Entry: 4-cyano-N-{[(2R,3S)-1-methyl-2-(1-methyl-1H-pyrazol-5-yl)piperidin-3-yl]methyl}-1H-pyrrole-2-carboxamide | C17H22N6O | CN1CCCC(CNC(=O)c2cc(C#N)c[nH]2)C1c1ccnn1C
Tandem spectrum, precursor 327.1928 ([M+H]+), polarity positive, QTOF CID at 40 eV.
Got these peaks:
82.066 7 C5H8N+
83.061 13 C4H7N2+
95.061 40 C5H7N2+
96.082 13 C6H10N+
97.089 22 C6H11N+
109.077 9 C6H9N2+
110.097 61 C7H12N+
119.025 18 C6H3N2O+
133.077 17 C8H9N2+
135.092 29 C8H11N2+
146.085 7 C9H10N2+
149.108 56 C9H13N2+
161.108 66 C10H13N2+
178.134 100 C10H16N3+
180.150 5 C10H18N3+
192.150 10 C11H18N3+
CCS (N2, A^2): 187.3
